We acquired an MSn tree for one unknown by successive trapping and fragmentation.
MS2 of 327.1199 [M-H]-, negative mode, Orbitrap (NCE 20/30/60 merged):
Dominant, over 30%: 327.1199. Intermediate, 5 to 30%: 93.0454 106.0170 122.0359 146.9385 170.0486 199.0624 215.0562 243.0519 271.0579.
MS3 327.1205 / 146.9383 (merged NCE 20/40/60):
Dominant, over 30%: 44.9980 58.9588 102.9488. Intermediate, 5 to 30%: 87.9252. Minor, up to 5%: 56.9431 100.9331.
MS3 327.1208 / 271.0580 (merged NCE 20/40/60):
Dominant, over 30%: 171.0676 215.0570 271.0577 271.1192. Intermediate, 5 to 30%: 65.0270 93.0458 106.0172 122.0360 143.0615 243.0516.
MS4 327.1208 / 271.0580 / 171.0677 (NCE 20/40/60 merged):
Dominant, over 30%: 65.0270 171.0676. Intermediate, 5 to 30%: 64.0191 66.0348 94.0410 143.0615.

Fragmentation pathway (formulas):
C15H15N6O3-, minus C4H8 gives C11H7N6O3-
Formula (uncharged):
C15H16N6O3
In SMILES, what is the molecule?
CC(C)(C)OC(=O)c1ccc(-n2[nH]cc(-n3ccnn3)c2=O)nc1
Putative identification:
IOX4
